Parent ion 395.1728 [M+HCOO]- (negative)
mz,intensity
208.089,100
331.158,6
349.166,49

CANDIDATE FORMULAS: C20H22N4O2 (+0.9 ppm), C17H26ClF3N2 (+2.7 ppm), C13H27N4O5P (+7.7 ppm); 47 CHNOPSFCl formulas within 10 ppm
FORMULA: C20H22N4O2
SMILES: O=C(NC1CCC(O)CC1)c1cnc2c(cnn2Cc2ccccc2)c1
INSTRUMENT: Bruker timsTOF Pro 2
COLLISION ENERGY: 40 eV
CCS: 281.0
